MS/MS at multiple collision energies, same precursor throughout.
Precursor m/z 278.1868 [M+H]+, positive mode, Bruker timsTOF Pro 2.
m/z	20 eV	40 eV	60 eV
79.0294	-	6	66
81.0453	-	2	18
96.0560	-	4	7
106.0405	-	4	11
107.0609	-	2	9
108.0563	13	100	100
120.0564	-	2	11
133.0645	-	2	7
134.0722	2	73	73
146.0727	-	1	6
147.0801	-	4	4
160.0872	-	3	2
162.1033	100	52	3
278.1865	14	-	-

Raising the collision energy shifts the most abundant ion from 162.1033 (C9H12N3+) to 108.0563 (C5H6N3+).
FRAGMENTS: 162.1033 C9H12N3+; 134.0722 C7H8N3+; 120.0564 C6H6N3+; 108.0563 C5H6N3+; 106.0405 C5H4N3+; 81.0453 C4H5N2+; 79.0294 C4H3N2+
FORMULA: C15H23N3O2
SMILES: c1cnc(N2CCC(OCC3CCCCO3)CC2)nc1
